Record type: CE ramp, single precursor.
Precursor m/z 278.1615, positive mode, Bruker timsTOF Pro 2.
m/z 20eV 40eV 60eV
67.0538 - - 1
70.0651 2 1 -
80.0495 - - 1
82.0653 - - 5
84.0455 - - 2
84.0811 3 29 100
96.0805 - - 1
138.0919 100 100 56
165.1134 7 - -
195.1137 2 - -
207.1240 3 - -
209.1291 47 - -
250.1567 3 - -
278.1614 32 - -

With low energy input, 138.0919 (C8H12NO+) is the prominent product ion; with high energy input, 84.0811 (C5H10N+) is.
Precursor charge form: [M+H]+. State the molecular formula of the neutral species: C13H19N5O2. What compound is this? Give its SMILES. CC(=O)N1CC(C(=O)N2CCCC2Cn2ccnn2)C1.
